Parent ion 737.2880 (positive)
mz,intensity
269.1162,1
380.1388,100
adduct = [2M+Na]+
formula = C19H20FN3O3
instrument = Bruker timsTOF Pro 2
collision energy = 40 eV
ccs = 268.8
